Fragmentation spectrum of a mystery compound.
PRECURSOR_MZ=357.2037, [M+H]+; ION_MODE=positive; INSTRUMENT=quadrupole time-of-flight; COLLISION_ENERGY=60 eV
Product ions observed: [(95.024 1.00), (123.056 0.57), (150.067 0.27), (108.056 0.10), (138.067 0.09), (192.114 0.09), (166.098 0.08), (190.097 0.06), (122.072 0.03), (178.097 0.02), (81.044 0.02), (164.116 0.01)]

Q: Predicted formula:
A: C18H24N6O2
Q: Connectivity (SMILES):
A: CCn1cc(C(=O)N2CCOC(c3ccnc(N4CCCC4)n3)C2)cn1
Q: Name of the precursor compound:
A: 4-(1-ethyl-1H-pyrazole-4-carbonyl)-2-[2-(pyrrolidin-1-yl)pyrimidin-4-yl]morpholine
